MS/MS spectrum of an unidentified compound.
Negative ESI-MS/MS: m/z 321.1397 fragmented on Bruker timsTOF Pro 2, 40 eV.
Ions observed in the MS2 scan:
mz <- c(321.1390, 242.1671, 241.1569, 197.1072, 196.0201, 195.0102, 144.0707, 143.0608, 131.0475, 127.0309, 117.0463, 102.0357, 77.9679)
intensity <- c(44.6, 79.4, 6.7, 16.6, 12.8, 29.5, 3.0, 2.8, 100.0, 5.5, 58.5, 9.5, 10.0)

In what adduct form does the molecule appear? [M-H]-. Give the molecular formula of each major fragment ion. 242.1671 C15H20N3-, 241.1569 C15H19N3-, 195.0102 C7H5N3O2S-, 117.0463 C7H5N2-, 102.0357 C7H4N-. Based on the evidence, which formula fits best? C15H22N4O2S. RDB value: 7. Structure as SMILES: CN(C)C1CCCC(Nc2ccc(S(N)(=O)=O)cc2C#N)C1. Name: 3-cyano-4-{[3-(dimethylamino)cyclohexyl]amino}benzene-1-sulfonamide.
